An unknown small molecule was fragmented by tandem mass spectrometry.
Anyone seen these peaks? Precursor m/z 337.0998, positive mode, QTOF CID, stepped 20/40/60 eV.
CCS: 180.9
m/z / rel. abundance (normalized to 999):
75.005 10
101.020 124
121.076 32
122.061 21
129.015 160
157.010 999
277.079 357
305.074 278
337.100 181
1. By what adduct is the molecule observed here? [M+H]+
2. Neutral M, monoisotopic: 336.0922
3. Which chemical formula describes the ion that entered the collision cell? C16H15F2N2O4+
4. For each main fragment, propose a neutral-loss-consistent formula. 305.074 C15H11F2N2O3+; 277.079 C14H11F2N2O2+; 157.010 C7H3F2O2+; 129.015 C6H3F2O+; 121.076 C7H9N2+; 101.020 C5H3F2+
5. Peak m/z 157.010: C7H3F2O2+
6. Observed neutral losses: CH4O (methanol) to 305.074
7. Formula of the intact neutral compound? C16H14F2N2O4
8. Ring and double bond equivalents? 10
9. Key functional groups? amide, phenol, methoxy, carbamate, benzene ring, aryl fluoride
10. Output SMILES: COC(=O)N(C)c1ccc(NC(=O)c2c(F)ccc(O)c2F)cc1
11. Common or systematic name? methyl N-[4-(2,6-difluoro-3-hydroxybenzamido)phenyl]-N-methylcarbamate
